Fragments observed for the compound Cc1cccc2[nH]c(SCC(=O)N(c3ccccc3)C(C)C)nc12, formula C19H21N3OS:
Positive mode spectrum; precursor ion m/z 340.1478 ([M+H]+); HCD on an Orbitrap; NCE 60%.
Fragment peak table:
strong (>30%): 177.0480 133.0758
medium (5-30%): 106.0650 163.0323 205.0430 134.0963 134.0599 94.0649
weak (<5%): 79.0541 132.0443
